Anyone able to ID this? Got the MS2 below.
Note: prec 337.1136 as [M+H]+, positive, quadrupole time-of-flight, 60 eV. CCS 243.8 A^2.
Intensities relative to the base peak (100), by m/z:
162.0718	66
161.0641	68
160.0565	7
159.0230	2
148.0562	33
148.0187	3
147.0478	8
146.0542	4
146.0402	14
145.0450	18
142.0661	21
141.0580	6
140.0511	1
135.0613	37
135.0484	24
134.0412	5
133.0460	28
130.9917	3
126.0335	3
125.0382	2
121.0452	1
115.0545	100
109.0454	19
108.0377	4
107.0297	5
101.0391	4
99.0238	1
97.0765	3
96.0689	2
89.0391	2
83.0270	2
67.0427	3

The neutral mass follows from [M+H]+ as 337.1136 - 1.0073 = 336.1063 Da.
Got 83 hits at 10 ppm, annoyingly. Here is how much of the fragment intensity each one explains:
C23H13FN2 +0.1 ppm, 99%
C13H11F3N8 +1.3 ppm, 99%
C10H12F4N8O -2.1 ppm, 99%
C15H17FN4O2S +2.1 ppm, 99%
C15H17FN4O2S and C23H13FN2 tie on the fragments. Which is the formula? C15H17FN4O2S (+2.1 ppm, RDBE 9).
Sub-formulas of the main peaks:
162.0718 C10H9FN+, loss of C5H9N3O2S
160.0565 C10H7FN+, loss of C5H11N3O2S
148.0562 C9H7FN+, loss of C6H11N3O2S
146.0402 C9H5FN+, loss of C6H13N3O2S
145.0450 C10H6F+, loss of C5H12N4O2S
134.0412 C8H5FN+, loss of C7H13N3O2S
133.0460 C9H6F+, loss of C6H12N4O2S
115.0545 C9H7+, loss of C6H11FN4O2S
109.0454 C7H6F+, loss of C8H12N4O2S; fluorobenzyl
The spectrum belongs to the C15H17FN4O2S compound CCn1cc(S(=O)(=O)NCCc2c[nH]c3ccc(F)cc23)cn1.
